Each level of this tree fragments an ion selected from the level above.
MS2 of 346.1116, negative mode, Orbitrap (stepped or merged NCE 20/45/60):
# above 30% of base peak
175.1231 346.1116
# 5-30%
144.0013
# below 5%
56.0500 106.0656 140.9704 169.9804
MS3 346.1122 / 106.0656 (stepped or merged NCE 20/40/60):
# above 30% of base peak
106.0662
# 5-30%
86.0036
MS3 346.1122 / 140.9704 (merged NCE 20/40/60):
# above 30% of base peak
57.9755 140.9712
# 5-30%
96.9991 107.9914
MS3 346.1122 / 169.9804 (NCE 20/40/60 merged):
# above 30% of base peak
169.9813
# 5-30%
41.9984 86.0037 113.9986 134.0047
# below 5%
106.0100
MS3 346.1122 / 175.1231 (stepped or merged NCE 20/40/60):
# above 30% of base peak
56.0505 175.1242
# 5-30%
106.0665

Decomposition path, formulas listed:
C18H18ClFN3O-, minus C11H10ClFN2O gives C7H8N-
C18H18ClFN3O-, minus C7H3ClFNO gives C11H15N2-
Adduct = [M-H]-
Formula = C18H19ClFN3O
Smiles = Cc1ccccc1N1CCN(C(=O)Nc2ccc(F)c(Cl)c2)CC1
